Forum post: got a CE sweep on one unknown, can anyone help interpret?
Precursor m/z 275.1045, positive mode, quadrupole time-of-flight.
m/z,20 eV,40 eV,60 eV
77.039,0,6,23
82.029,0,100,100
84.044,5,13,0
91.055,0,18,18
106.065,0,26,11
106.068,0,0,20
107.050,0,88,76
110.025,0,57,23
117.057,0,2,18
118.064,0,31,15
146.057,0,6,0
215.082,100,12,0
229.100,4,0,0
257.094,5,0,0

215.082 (C12H11N2O2+) rules the low-energy spectrum, and 82.029 (C4H4NO+) rules the high-energy one.
ADDUCT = [M+H]+
FRAGMENTS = 215.082 C12H11N2O2+; 118.064 C8H8N+; 117.057 C8H7N+; 110.025 C5H4NO2+; 106.065 C7H8N+; 91.055 C7H7+; 84.044 C4H6NO+; 82.029 C4H4NO+
FORMULA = C14H14N2O4
SMILES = Cc1cc(C(=O)Nc2ccc(CCC(=O)O)cc2)on1
